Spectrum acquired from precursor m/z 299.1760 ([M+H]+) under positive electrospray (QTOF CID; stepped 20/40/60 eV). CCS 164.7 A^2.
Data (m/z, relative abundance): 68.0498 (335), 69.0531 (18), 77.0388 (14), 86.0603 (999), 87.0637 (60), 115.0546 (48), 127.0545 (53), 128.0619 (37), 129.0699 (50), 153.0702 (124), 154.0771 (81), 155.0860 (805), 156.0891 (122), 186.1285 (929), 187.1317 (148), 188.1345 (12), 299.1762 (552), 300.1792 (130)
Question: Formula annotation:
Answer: C18H22N2O2
Question: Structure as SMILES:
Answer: CN(CCc1cccc2ccccc12)C(=O)C1CC(O)CN1
